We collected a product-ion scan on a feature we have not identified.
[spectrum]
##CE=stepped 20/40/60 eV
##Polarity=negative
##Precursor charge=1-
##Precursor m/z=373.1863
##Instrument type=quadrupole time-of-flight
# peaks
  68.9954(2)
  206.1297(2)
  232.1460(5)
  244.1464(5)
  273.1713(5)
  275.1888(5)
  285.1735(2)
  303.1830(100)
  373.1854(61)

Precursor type [M-H]-; M(neutral) = 373.1863 + 1.0073 = 374.1936 Da.
Formula: C17H25F3N4O2, +1.6 ppm, RDBE 6 (one of 66 candidates at 10 ppm).
Interpreting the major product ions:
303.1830 C16H23N4O2-, loss of CHF3
273.1713 C15H21N4O-, loss of C2H3F3O
232.1460 C13H18N3O-, loss of C4H6F3NO
Rough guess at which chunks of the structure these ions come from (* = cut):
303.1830 *C(O)CN1CCCC(c2n[nH]cc2NC(=O)C2CCCC2)C1
273.1713 *CN1CCCC(c2n[nH]cc2NC(=O)C2CCCC2)C1
Final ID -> O=C(Nc1c[nH]nc1C1CCCN(CC(O)C(F)(F)F)C1)C1CCCC1 | C17H25F3N4O2
